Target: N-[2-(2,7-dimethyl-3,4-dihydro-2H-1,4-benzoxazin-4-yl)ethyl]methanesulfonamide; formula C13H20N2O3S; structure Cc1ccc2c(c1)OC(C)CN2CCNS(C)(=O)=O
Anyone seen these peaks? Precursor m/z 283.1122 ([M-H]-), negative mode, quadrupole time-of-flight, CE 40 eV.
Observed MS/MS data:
(78.974, 354)
(93.997, 1000)
(121.054, 321)
(162.093, 111)
(205.134, 44)
